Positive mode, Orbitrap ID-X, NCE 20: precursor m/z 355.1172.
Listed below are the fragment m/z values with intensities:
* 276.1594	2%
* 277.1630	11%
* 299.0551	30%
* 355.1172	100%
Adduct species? [M+H]+
Which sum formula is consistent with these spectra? C20H18O6
Which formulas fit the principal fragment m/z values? 299.0551 C16H11O6+
Mass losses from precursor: C4H8 (butene) to 299.0551
Class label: Isoflavonoids
Biosynthetic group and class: Shikimates and Phenylpropanoids; Isoflavonoids
So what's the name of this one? 2,3-Dehydrokievitone
Which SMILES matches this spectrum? C(C)(C)=CCc1c(O)cc(O)c2c(=O)c(-c3ccc(O)cc3O)coc12
